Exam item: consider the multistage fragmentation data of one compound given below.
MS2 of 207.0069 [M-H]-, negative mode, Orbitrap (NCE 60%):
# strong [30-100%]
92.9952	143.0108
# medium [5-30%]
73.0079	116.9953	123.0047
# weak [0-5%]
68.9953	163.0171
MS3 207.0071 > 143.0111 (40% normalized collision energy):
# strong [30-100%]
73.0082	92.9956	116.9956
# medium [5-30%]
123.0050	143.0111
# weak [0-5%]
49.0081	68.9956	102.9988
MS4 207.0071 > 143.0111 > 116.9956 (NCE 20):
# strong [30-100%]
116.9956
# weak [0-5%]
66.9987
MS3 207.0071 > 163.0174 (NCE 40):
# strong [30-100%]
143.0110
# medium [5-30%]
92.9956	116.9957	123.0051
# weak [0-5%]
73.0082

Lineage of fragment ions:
C8H3F4O2- -(CHFO2)-> C7H2F3- -(C2H2)-> C5F3-
C8H3F4O2- -(CO2)-> C7H3F4-
What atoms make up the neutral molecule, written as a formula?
C8H4F4O2
Q: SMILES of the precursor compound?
C(=O)(O)c1c(F)cccc1C(F)(F)F
